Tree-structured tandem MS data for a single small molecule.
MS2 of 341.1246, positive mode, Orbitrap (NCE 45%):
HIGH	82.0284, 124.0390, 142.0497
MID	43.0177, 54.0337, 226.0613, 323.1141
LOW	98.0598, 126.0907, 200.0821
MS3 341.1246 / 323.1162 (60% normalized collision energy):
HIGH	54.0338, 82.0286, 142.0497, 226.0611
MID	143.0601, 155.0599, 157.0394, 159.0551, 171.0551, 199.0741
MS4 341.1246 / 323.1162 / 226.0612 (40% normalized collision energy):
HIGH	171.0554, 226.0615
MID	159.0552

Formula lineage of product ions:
C17H17N4O4+, minus H2O gives C17H15N4O3+, minus C5H7NO gives C12H8N3O2+
- So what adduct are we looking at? [M+H]+
- Elemental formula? C17H16N4O4
- Compound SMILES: Cc1noc(C)c1C(=O)Nc1cccc(-n2ncc(C(=O)O)c2C)c1
